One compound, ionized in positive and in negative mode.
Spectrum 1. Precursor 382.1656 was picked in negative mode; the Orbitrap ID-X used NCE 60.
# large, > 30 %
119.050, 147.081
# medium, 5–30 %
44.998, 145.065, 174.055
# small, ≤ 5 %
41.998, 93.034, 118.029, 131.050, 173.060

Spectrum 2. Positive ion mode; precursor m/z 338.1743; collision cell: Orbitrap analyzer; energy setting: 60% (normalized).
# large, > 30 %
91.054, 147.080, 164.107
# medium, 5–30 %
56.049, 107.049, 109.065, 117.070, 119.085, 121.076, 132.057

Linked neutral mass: 337.1674 from 382.1656 as [M+HCOO]-, 337.1670 from 338.1743 as [M+H]+
Question: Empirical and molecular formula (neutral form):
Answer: C21H23NO3
Question: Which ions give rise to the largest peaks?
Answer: from the [M+HCOO]- precursor, 174.055 C10H8NO2-; 147.081 C10H11O-; 145.065 C10H9O-; 131.050 C9H7O-; 119.050 C8H7O-
Question: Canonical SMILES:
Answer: O=C(NC1(c2cccc(OC)c2)CC1)C1CCCc2c(O)cccc21
